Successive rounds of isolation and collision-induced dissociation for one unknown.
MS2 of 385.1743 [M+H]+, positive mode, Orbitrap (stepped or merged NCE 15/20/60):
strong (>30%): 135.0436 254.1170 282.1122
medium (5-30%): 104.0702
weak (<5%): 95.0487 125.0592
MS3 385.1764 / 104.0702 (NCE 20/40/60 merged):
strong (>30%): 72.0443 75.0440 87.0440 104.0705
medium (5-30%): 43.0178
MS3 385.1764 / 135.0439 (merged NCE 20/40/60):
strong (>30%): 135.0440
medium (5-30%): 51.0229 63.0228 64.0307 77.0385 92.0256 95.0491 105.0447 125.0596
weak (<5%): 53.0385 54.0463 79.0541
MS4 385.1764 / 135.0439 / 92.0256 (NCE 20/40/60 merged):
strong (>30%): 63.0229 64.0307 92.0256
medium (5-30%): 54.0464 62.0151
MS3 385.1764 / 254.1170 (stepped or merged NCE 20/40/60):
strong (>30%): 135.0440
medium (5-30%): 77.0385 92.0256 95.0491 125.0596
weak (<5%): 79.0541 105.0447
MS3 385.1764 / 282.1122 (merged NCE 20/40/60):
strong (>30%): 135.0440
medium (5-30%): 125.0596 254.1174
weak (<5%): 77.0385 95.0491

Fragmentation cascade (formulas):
C21H25N2O5+, minus C17H15NO3 gives C4H10NO2+
C21H25N2O5+, minus C13H18N2O3 gives C8H7O2+, minus C2H3O gives C6H4O+
C21H25N2O5+, minus C5H9NO3 gives C16H16NO2+
C21H25N2O5+, minus C4H9NO2 gives C17H16NO3+
{"formula": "C21H24N2O5", "smiles": "COC(=O)CCNC(=O)C(Cc1ccccc1)NC(=O)c1ccc(OC)cc1"}
